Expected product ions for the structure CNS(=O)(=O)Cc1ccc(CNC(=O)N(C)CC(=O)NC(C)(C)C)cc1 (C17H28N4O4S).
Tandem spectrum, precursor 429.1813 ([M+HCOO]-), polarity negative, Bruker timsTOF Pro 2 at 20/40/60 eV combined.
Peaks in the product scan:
383.1766   1000
288.1725   328
239.0506   557
143.1194   567
132.0823   41
118.0664   114
93.9969   120
92.9884   33
